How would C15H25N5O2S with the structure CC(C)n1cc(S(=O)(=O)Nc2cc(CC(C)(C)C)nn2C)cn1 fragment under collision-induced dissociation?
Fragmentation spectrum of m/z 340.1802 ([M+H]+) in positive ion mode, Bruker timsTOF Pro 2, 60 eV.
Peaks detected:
m/z, intensidad
82.0535, 2
83.0614, 9
93.0458, 3
96.0567, 3
109.0648, 16
110.0722, 100
130.9919, 6
166.1346, 72
CCS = 186.6
